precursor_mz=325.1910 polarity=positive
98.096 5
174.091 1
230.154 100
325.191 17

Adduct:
[M+H]+
If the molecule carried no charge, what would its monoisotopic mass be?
324.1838
Which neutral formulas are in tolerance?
C20H24N2O2 (-0.2 ppm), C12H26ClFN6O (-1.1 ppm), C12H28N4O4S (+1.8 ppm), C14H30Cl2N4 (-3.2 ppm), C13H21FN8O (+4.6 ppm); 13 CHNOPSFCl formulas within 5 ppm
Neutral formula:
C20H24N2O2
Key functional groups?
amide, benzene ring, pyridine, piperidine
Structure, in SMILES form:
Cc1cccc(CC(=O)N2CCCC(COc3ccncc3)C2)c1
Instrument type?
Orbitrap ID-X
Which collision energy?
15% (normalized)
